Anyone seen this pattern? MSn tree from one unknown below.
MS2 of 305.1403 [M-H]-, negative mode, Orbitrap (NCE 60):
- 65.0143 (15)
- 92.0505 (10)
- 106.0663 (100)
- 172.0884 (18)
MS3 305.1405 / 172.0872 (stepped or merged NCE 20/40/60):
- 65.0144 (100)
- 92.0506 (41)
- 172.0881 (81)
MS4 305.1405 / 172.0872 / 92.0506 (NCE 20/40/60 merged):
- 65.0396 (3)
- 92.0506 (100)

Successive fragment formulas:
C18H17N4O-, minus C8H7NO gives C10H10N3-, minus C4H4N2 gives C6H6N-
Candidate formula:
C18H18N4O
Putative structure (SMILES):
Cc1ccc(NC(=O)Nc2cc(C)nn2-c2ccccc2)cc1
